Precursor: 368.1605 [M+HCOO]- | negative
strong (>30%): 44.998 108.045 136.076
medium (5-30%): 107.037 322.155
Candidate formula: C19H21N3O2. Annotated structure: CCOc1ccccc1NC(=O)Nc1cn(CC)c2ccccc12. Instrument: Orbitrap ID-X. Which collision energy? merged NCE 15/20/60.
